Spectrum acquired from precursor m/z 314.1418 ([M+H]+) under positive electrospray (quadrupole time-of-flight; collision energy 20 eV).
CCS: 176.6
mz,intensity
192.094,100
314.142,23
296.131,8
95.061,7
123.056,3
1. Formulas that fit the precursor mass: C16H16FN5O (+2.0 ppm), C12H24FNO5S (-4.5 ppm), C10H18F3N5O3 (-5.3 ppm), C11H16F5N5 (+6.2 ppm); 34 CHNOPSFCl formulas within 10 ppm
2. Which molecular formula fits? C16H16FN5O
3. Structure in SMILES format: Cc1cc(CC(=O)Nc2cc(C)n(-c3cccc(F)c3)n2)n[nH]1
